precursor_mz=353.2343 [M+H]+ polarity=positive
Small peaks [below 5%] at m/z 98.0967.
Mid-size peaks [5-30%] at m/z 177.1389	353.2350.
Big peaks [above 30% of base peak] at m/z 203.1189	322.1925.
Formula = C21H28N4O
Fragments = 322.1925 C20H24N3O+, 203.1189 C12H15N2O+, 177.1389 C11H17N2+, 98.0967 C6H12N+
Smiles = CNCc1ccc(CNC(=O)c2ccc(N3CCC(C)CC3)nc2)cc1
Instrument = Bruker timsTOF Pro 2
Collision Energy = 20/40/60 eV combined
Ccs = 194.3
